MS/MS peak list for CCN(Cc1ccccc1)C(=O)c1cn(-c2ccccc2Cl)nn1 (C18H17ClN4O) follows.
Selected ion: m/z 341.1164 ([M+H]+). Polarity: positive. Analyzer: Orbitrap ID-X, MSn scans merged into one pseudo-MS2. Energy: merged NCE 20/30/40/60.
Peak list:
51.0229;5
63.0228;4
65.0385;40
91.0540;100 "C7H7+"
130.0649;6 "C9H8N+"
138.0102;2
144.0806;2 "C10H10N+"
165.0698;3
180.0210;8
180.0573;8
193.0885;25
220.0757;4
242.0731;5
256.0523;37
295.0999;7
341.1154;11 "C18H18ClN4O+"
